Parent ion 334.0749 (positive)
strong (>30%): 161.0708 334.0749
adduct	[M+H]+
neutral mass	333.0680
candidate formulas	C16H13ClFN3O2 (-1.2 ppm), C9H12F5N5OS (-1.9 ppm), C14H17F2NO2S2 (+2.2 ppm); 38 CHNOPSFCl formulas within 5 ppm
formula	C16H13ClFN3O2
groups	amide, benzene ring, furan, pyrazole, aryl fluoride, aryl chloride
smiles	c1(-c2cc(CNC(=O)c3ccc(F)cc3Cl)nn2C)ccco1
instrument	Orbitrap ID-X
collision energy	15% (normalized)
